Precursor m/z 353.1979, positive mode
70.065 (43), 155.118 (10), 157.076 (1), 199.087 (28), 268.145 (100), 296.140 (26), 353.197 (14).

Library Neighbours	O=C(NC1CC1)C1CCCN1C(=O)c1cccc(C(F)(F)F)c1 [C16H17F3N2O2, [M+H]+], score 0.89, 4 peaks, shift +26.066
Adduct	[M+H]+
Formula	C20H24N4O2
Smiles	c1ccccc1-n1cc(CCC(=O)N2CCCC2C(=O)NC2CC2)cn1
Instrument	Bruker timsTOF Pro 2
Collision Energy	20 eV
Ccs	182.7
